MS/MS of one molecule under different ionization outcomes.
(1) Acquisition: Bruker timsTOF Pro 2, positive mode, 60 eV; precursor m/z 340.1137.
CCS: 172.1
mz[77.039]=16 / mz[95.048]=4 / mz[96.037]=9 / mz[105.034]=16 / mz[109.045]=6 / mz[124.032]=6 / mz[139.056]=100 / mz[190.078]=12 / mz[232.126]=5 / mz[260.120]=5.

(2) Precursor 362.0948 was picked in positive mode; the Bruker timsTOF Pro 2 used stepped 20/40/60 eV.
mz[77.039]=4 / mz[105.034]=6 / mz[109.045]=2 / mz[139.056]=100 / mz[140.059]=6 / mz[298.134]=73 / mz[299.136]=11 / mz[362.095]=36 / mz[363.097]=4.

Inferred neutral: 339.1064 from 340.1137 as [M+H]+; 339.1056 from 362.0948 as [M+Na]+
Formula	C15H18FN3O3S
Fragments	from the [M+Na]+ precursor, 139.056 C8H8FO+; 105.034 C7H5O+; 77.039 C6H5+
Smiles	COc1ccc(CS(=O)(=O)c2nnc3n2CCCCC3)cc1F
